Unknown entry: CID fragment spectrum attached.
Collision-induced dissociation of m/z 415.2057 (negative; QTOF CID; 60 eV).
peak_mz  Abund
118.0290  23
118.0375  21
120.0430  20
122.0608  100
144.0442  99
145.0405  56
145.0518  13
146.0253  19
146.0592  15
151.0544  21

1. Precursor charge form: [M+HCOO]-
2. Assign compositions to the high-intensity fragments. 146.0592 C9H8NO-; 146.0253 C8H4NO2-; 145.0405 C8H5N2O-; 144.0442 C9H6NO-; 122.0608 C7H8NO-; 118.0290 C7H4NO-
3. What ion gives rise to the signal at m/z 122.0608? C7H8NO-
4. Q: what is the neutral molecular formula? C19H28F2N2O3
5. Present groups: urea, benzene ring
6. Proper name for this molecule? 3-{[(2S,3R)-2-tert-butyloxolan-3-yl]methyl}-1-{[3-(2,2-difluoroethoxy)phenyl]methyl}urea
7. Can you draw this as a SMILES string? CC(C)(C)C1OCCC1CNC(=O)NCc1cccc(OCC(F)F)c1
